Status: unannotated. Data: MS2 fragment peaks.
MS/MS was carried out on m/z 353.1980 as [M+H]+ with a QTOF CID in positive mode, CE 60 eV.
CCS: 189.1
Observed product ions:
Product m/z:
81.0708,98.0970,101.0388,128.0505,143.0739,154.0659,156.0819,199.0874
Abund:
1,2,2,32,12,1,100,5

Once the [M+H]+ adduct is accounted for, M = 353.1980 - 1.0073 = 352.1907 Da.
formula_candidates=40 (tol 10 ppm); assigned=C20H24N4O2; error=+2.3 ppm; rdbe=11
Can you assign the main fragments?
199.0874 C12H11N2O+, loss of C8H14N2O
156.0819 C11H10N+, loss of C9H15N3O2
143.0739 C10H9N+, loss of C10H16N3O2
128.0505 C9H6N+, loss of C11H19N3O2
Fragment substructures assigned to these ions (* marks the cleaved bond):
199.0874 *C(=O)NCCc1ccc2ccccc2n1
156.0819 *CCc1ccc2ccccc2n1
143.0739 *Cc1ccc2ccccc2n1
128.0505 *c1ccc2ccccc2n1
Taken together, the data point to O=C1CN(C(=O)NCCc2ccc3ccccc3n2)C2CCCCC2N1 (C20H24N4O2).
